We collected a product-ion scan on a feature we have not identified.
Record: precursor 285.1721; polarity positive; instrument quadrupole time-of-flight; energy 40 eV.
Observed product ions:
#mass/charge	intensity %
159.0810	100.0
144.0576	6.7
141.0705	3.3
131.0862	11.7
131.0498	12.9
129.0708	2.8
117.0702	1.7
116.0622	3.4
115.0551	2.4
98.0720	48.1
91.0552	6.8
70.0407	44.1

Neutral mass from [M+H]+: 285.1721 - 1.0073 = 284.1648 Da.
My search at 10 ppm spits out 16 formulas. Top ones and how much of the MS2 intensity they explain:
C16H20N4O +3.9 ppm, 100%
C11H20F4N4 +8.5 ppm, 80%
C9H17FN10 +9.3 ppm, 92%
m/z 131.0498: C9H7O+ (C16H20N4O); unassigned (C9H17FN10).
C16H20N4O accounts for the largest share of fragment intensity and is selected (+3.9 ppm, RDBE 9).
Interpretation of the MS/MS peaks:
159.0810 C11H11O+, loss of C5H10N4
131.0862 C10H11+, loss of C6H10N4O
131.0498 C9H7O+, loss of C7H14N4
98.0720 C4H8N3+, loss of C12H13NO
70.0407 C2H4N3+, loss of C14H17NO
The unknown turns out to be [(1-ethyl-1H-1,2,3-triazol-5-yl)methyl][1-(3-methyl-1-benzofuran-2-yl)ethyl]amine; its formula is C16H20N4O and its SMILES is CCn1nncc1CNC(C)c1oc2ccccc2c1C.
